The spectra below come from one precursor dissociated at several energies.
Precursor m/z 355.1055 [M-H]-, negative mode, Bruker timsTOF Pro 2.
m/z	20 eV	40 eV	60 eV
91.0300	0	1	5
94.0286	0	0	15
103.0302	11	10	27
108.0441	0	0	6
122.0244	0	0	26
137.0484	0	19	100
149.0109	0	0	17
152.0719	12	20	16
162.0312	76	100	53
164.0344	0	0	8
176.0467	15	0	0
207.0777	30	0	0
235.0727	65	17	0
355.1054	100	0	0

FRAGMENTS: 176.0467 C8H6N3O2-; 162.0312 C7H4N3O2-; 152.0719 C8H10NO2-
FORMULA: C17H16N4O5
SMILES: c1c(OC)cc(NC(=O)Cn2c(-c3ccccn3)noc2=O)cc1OC
